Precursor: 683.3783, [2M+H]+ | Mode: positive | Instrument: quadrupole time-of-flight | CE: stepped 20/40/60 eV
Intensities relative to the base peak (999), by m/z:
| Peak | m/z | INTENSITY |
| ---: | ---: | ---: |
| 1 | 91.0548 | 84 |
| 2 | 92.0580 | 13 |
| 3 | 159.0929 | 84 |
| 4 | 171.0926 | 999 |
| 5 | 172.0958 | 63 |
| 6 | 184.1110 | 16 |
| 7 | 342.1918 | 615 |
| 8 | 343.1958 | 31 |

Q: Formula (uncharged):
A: C18H23N5O2
Q: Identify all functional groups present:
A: lactam; urea; benzene ring; imidazole
Q: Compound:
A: N-({4-[(1H-imidazol-1-yl)methyl]phenyl}methyl)-2-methyl-3-oxo-1,4-diazepane-1-carboxamide
Q: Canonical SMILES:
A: CC1C(=O)NCCCN1C(=O)NCc1ccc(Cn2ccnc2)cc1
